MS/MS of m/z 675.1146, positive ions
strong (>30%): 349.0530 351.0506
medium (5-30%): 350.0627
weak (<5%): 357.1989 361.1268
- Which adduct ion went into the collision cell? [2M+Na]+
- Formula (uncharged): C15H13ClF2N2O2
- Ion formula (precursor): C30H26Cl2F4N4NaO4+
- MS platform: Bruker timsTOF Pro 2
- Energy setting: 20 eV
- Collision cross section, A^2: 241.6
